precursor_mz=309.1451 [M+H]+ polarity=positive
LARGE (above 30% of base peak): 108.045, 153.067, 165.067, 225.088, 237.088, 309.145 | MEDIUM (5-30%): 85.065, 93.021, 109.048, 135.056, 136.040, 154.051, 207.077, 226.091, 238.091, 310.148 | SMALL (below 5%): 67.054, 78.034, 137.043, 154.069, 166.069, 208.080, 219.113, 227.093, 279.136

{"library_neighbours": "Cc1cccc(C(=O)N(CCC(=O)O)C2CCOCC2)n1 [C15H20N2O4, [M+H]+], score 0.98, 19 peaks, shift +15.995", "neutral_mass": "308.1372", "formula": "C15H20N2O5", "fragments": "237.088 C11H13N2O4+, 225.088 C10H13N2O4+, 207.077 C10H11N2O3+, 165.067 C8H9N2O2+, 154.051 C7H8NO3+, 153.067 C7H9N2O2+, 136.040 C7H6NO2+, 108.045 C6H6NO+", "groups": "carboxylic acid; amide; methoxy; pyridine", "smiles": "COc1ccnc(C(=O)N(CCC(=O)O)C2CCOCC2)c1", "instrument": "Bruker timsTOF Pro 2", "collision_energy": "stepped 20/40/60 eV", "ccs": "170.2"}
